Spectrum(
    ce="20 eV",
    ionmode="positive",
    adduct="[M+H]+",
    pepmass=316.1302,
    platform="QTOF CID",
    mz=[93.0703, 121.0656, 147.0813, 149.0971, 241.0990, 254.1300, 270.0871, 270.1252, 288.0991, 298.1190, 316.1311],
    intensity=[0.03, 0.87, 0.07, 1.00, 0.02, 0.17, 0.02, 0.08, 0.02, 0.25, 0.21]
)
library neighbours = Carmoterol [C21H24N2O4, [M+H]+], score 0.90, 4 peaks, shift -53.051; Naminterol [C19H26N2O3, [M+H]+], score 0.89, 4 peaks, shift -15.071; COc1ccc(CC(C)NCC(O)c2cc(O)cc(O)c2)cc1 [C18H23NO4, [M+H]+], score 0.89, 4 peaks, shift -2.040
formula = C16H17N3O4
fragments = 298.1190 C16H16N3O3+; 270.1252 C15H16N3O2+; 254.1300 C15H16N3O+; 149.0971 C10H13O+; 147.0813 C10H11O+; 121.0656 C8H9O+
smiles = CCOc1cccc(CCNC(=O)c2cnc(C(=O)O)cn2)c1
name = 5-{[2-(3-ethoxyphenyl)ethyl]carbamoyl}pyrazine-2-carboxylic acid
